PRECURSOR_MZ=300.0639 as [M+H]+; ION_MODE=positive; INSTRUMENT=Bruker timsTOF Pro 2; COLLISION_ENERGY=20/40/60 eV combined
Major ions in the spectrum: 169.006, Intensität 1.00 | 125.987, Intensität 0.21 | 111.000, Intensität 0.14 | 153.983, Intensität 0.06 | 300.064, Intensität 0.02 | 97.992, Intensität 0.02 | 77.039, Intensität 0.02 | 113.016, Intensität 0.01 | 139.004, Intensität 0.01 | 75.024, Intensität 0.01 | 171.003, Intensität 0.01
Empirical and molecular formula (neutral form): C13H14ClNO5. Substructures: carboxylic acid, amide, methoxy, benzene ring, morpholine, aryl chloride. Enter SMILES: COc1ccc(Cl)cc1C(=O)N1CCOC(C(=O)O)C1.
